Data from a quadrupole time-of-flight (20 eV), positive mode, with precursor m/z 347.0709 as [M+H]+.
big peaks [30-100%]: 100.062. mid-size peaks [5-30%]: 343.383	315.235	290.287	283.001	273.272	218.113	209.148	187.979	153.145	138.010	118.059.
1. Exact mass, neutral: 346.0633
2. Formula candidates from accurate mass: C16H12ClFN4O2 (+1.0 ppm), C16H20ClFOS2 (+2.3 ppm), C10H14ClF3N4O4 (-5.6 ppm), C11H15ClN6O3S (+6.2 ppm), C8H13ClF2N6O5 (+9.3 ppm); 117 CHNOPSFCl formulas within 10 ppm
3. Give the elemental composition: C16H12ClFN4O2
4. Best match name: 5-({[5-(3-chlorophenyl)-1,2,4-oxadiazol-3-yl]methyl}amino)-2-fluorobenzamide
5. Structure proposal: NC(=O)c1cc(NCc2noc(-c3cccc(Cl)c3)n2)ccc1F
